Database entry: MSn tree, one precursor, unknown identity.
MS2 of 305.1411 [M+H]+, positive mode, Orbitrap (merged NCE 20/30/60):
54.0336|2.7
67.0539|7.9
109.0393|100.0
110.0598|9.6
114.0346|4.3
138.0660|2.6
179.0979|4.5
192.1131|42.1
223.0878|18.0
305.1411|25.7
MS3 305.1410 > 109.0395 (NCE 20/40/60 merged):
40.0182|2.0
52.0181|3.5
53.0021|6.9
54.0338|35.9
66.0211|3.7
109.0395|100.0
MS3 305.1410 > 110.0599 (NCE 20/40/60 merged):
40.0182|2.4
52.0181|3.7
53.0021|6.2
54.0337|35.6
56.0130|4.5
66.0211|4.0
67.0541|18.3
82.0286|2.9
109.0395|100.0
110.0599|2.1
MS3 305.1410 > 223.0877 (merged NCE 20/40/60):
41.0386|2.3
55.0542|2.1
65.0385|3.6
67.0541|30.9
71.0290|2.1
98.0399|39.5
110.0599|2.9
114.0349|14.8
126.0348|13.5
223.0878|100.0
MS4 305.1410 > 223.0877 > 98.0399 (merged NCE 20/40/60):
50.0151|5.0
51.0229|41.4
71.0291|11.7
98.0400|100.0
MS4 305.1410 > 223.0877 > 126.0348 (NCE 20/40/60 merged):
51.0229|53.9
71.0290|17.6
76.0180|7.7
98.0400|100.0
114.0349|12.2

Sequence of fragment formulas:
C15H18FN4O2+ -(C10H13FN2O)-> C5H5N2O+
C15H18FN4O2+ -(C9H10FN3O)-> C6H8NO+
C15H18FN4O2+ -(C4H6N2)-> C11H12FN2O2+ -(C6H7NO2)-> C5H5FN+
C15H18FN4O2+ -(C4H6N2)-> C11H12FN2O2+ -(C5H7NO)-> C6H5FNO+
FORMULA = C15H17FN4O2
SMILES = Cn1nccc1C(=O)N1CCC(COc2ccc(F)cn2)C1
